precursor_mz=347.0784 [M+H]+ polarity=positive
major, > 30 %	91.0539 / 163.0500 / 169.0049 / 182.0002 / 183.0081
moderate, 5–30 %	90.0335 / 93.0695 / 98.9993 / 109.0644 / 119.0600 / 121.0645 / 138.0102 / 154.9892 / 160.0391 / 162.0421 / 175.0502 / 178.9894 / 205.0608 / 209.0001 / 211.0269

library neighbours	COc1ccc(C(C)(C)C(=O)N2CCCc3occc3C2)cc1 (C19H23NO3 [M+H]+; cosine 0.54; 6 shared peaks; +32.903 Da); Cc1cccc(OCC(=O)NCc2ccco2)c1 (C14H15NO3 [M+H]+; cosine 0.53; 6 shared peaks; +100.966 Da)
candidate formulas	C12H16Cl2N6O2 (-0.2 ppm), C10H12ClFN8O3 (+1.8 ppm), C17H15ClN2O4 (-2.6 ppm); 54 CHNOPSFCl formulas within 5 ppm
formula	C17H15ClN2O4
fragments	211.0269 C9H8ClN2O2+; 182.0002 C8H5ClNO2+; 175.0502 C9H7N2O2+; 163.0500 C8H7N2O2+; 121.0645 C8H9O+; 119.0600 C7H7N2+; 93.0695 C7H9+; 91.0539 C7H7+
diagnostic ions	91.0539 = benzyl/tropylium
smiles	Cc1ccc(OCC(=O)NN=Cc2cc3c(cc2Cl)OCO3)cc1
instrument	Orbitrap ID-X
collision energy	NCE 60
